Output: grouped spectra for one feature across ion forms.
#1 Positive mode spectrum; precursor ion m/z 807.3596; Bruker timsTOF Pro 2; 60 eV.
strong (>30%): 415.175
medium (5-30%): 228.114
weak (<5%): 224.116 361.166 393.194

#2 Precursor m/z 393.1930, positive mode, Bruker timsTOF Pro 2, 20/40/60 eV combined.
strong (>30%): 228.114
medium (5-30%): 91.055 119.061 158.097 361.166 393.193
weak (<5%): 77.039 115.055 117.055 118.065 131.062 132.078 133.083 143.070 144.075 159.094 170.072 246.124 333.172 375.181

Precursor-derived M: 392.1852 from 807.3596 as [2M+Na]+; 392.1857 from 393.1930 as [M+H]+.
formula: C22H24N4O3
fragments: from the [2M+Na]+ precursor, 415.175 C22H24N4NaO3+, 361.166 C21H21N4O2+, 228.114 C13H14N3O+
smiles: c1(NC(=O)c2nc(C)n(-c3ccccc3C(C)C)n2)ccccc1CC(=O)OC
